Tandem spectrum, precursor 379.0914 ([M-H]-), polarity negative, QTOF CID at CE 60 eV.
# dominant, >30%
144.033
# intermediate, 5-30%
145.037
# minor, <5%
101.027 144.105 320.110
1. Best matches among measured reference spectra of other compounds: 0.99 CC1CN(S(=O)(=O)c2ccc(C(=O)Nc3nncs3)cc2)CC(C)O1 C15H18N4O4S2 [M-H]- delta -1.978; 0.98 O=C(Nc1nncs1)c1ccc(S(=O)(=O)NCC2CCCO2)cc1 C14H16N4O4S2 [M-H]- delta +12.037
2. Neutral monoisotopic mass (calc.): 380.0977
3. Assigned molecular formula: C16H20N4O3S2
4. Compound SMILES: C1(N(C)S(=O)(=O)c2ccc(C(=O)Nc3nncs3)cc2)CCCCC1
